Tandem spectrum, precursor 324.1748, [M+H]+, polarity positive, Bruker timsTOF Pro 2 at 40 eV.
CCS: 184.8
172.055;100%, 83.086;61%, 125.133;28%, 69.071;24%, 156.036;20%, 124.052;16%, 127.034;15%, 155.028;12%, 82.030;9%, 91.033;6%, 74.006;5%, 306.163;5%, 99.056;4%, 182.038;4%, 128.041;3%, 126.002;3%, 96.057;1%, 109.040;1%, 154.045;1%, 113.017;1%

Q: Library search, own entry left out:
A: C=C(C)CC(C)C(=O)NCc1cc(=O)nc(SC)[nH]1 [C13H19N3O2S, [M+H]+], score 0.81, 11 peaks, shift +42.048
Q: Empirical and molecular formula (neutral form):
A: C16H25N3O2S
Q: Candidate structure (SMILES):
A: CSc1nc(=O)cc(CNC(=O)C2CC(C)CC(C)(C)C2)[nH]1
